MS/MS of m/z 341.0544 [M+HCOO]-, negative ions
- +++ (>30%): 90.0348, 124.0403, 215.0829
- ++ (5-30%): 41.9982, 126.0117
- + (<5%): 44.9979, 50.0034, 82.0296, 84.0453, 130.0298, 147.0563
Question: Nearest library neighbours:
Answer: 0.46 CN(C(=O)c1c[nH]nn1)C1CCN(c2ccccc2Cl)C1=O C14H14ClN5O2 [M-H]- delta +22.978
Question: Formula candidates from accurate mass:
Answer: C13H13ClN2O4 (-0.6 ppm), C12H13FN4S2 (-1.2 ppm), C12H5FN8O (-2.8 ppm), C11H17FO4S2 (+3.3 ppm), C14H14ClFN2S (+4.0 ppm); 28 CHNOPSFCl formulas within 5 ppm
Question: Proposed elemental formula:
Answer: C13H13ClN2O4
Question: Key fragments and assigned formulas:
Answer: 215.0829 C12H11N2O2-, 126.0117 C6H5ClN-, 124.0403 C6H6NO2-, 90.0348 C6H4N-, 41.9982 CNO-
Question: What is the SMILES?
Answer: C1CC1C(=O)NCC(=O)Nc1ccc(Cl)c(C(=O)O)c1
Question: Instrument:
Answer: Orbitrap ID-X
Question: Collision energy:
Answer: NCE 60
